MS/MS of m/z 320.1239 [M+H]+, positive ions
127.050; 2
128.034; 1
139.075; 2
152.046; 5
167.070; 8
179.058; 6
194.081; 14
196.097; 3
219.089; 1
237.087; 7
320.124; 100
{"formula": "C15H17N3O5", "precursor_ion": "C15H18N3O5+", "fragments": "237.087 C11H13N2O4+; 194.081 C10H12NO3+; 167.070 C9H11O3+", "smiles": "COc1cc(OC)c(OC)cc1C=NNC(=O)c1cc(C)on1", "instrument": "Orbitrap ID-X", "collision_energy": "20% (normalized)"}
